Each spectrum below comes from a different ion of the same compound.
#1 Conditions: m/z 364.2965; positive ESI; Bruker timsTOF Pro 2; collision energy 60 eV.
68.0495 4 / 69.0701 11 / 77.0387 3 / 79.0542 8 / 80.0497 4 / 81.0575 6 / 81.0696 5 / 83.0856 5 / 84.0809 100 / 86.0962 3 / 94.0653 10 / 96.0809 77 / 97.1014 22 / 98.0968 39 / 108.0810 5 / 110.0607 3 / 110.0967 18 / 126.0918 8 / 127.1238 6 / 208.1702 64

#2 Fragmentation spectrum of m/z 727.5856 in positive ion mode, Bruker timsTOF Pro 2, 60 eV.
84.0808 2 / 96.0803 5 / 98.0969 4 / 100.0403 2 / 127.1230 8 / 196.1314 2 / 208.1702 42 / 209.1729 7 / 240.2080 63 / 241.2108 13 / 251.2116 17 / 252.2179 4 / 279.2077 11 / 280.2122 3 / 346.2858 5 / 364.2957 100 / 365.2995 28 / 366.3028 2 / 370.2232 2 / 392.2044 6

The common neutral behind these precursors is 363.2892 from 364.2965 as [M+H]+; 363.2892 from 727.5856 as [2M+H]+.
Formula: C21H37N3O2
Fragments: from the [2M+H]+ precursor, 364.2957 C21H38N3O2+; 279.2077 C16H27N2O2+; 251.2116 C15H27N2O+; 240.2080 C13H26N3O+; 208.1702 C13H22NO+
Name: rac-N-(cyclobutylmethyl)-2-({[(3R,4S)-1-(2-cyclohexylacetyl)-4-methylpyrrolidin-3-yl]methyl}amino)acetamide
Smiles: CC1CN(C(=O)CC2CCCCC2)CC1CNCC(=O)NCC1CCC1
